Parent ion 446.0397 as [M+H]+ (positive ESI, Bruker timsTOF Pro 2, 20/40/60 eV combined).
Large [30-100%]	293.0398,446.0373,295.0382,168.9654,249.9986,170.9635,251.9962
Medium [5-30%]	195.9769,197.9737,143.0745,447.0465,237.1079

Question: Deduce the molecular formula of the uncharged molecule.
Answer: C19H17BrClN5O
Question: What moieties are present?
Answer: urea, benzene ring, aryl chloride, aryl bromide
Question: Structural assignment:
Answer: O=C(Nc1ccc(Cl)cc1)N1CCn2c(Cc3cccc(Br)c3)nnc2C1
